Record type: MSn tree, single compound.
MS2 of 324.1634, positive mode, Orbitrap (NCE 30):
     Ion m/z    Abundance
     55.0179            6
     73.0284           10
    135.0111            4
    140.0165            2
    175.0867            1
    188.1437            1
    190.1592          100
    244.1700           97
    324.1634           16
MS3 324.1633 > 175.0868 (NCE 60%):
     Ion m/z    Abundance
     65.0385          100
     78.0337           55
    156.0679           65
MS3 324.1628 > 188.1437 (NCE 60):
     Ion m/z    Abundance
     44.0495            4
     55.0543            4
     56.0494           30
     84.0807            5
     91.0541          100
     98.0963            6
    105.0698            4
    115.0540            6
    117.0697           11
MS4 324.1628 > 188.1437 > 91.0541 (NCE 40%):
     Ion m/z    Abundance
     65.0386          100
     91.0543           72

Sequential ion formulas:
C17H26NO3S+ -(C4H8O3S)-> C13H18N+ -(C6H11N)-> C7H7+
State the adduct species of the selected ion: [M+H]+. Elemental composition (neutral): C17H25NO3S. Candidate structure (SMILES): c1ccccc1CCC1CCN(C(=O)CCS(C)(=O)=O)CC1.
